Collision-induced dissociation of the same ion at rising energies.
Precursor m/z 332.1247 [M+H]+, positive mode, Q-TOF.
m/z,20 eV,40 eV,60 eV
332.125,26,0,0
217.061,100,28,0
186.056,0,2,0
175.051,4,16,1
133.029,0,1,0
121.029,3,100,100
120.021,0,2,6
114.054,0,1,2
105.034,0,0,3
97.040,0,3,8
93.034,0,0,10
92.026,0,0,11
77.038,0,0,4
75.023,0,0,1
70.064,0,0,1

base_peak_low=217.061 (C11H9N2O3+); base_peak_high=121.029 (C7H5O2+)
- Annotate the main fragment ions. 217.061 C11H9N2O3+; 175.051 C9H7N2O2+; 121.029 C7H5O2+
- Which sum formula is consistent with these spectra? C16H17N3O5
- Any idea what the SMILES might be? Cc1nc(COc2ccccc2C(=O)N2CCC(C(=O)O)C2)no1
